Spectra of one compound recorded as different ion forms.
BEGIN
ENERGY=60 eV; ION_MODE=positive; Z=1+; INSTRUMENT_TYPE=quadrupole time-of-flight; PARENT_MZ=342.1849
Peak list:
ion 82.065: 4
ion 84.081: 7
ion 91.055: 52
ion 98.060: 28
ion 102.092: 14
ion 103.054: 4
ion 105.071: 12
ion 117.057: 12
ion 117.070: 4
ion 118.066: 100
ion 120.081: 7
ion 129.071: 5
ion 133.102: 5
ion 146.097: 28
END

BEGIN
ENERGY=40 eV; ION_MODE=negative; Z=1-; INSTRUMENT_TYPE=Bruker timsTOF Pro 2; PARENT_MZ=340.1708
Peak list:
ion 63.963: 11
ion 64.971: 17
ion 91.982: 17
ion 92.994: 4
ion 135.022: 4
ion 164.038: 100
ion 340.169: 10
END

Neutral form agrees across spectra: 341.1776 from 342.1849 as [M+H]+; 341.1781 from 340.1708 as [M-H]-.
- Write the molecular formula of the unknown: C16H27N3O3S
- Fragmentation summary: from the [M+H]+ precursor, 146.097 C10H12N+, 118.066 C8H8N+, 102.092 C5H12NO+, 98.060 C5H8NO+, 91.055 C7H7+
- Compound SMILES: CC1CN(S(=O)(=O)NCC(N)c2ccc(C(C)C)cc2)CCO1
- Record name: N-{2-amino-2-[4-(propan-2-yl)phenyl]ethyl}-2-methylmorpholine-4-sulfonamide
